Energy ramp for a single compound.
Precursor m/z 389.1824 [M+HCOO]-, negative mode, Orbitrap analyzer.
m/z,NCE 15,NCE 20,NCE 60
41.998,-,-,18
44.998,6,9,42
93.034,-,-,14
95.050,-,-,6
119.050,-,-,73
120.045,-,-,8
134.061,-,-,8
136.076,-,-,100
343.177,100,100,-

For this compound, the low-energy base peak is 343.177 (C18H23N4O3-) and the high-energy base peak is 136.076 (C8H10NO-).
1. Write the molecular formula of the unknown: C18H24N4O3
2. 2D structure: Cc1c(C2OCCC2NC(=O)NC(C)c2cccc(O)c2)cnn1C
